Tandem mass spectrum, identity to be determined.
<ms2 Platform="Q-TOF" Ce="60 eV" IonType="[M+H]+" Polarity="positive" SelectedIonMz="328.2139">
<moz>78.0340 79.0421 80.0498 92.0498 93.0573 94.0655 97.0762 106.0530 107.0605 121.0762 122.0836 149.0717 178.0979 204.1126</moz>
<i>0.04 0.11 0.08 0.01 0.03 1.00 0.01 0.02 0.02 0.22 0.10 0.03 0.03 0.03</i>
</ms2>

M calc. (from [M+H]+): 328.2139 - 1.0073 = 327.2066 Da
How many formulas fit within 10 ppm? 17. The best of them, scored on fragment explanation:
C15H26FN5O2 -1.3 ppm, 98%
C18H25N5O +2.2 ppm, 100%
C16H30N3O2P -2.9 ppm, 98%
Candidate C18H25N5O preferred (+2.2 ppm, RDBE 9); candidates such as C15H26FN5O2 achieve the same coverage only with more heteroatom kinds.
Fragment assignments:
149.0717 C8H9N2O+, loss of C10H17N3
122.0836 C7H10N2+, loss of C11H16N3O
121.0762 C7H9N2+, loss of C11H17N3O
94.0655 C6H8N+, loss of C12H18N4O
80.0498 C5H6N+, loss of C13H20N4O
79.0421 C5H5N+, loss of C13H21N4O
78.0340 C5H4N+, loss of C13H22N4O
Explained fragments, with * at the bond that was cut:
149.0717 *C(=O)c1ccnc(N(C)C)c1
122.0836 *c1ccnc(N(C)C)c1
121.0762 *c1ccnc(N(C)C)c1
79.0421 *c1ccnc(*)c1
Record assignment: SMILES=c1c(C(=O)N2CCCC(n3nc(C)cc3C)C2)ccnc1N(C)C; formula=C18H25N5O
A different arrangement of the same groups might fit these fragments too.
